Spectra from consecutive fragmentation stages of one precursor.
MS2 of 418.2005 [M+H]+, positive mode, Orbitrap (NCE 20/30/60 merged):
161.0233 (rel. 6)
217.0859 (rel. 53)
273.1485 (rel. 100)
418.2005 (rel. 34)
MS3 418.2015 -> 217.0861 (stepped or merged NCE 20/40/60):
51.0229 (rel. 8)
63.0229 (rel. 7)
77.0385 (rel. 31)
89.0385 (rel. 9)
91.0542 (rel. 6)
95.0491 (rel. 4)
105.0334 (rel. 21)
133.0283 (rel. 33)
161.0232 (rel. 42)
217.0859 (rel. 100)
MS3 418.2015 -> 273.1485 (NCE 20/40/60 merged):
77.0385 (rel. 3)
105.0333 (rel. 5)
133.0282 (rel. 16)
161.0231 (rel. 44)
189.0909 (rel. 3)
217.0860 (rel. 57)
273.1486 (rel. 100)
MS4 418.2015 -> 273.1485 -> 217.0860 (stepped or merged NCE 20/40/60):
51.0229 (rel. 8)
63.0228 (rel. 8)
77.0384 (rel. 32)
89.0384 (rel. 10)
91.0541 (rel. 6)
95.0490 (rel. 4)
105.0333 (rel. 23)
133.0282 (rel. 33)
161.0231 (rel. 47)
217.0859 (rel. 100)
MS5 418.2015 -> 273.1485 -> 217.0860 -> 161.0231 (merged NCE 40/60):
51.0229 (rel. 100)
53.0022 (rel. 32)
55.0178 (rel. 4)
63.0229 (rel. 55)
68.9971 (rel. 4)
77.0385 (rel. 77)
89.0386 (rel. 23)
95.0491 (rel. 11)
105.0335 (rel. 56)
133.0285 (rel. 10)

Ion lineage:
C26H28NO4+ -(C13H15NO)-> C13H13O3+
C26H28NO4+ -(C9H7NO)-> C17H21O3+ -(C4H8)-> C13H13O3+ -(C4H8)-> C9H5O3+
Based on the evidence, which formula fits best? C26H27NO4. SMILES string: CC1(C)CC(=O)C2=C(C1)OC1=C(C(=O)CC(C)(C)C1)C2c1cc2ccccc2[nH]c1=O.
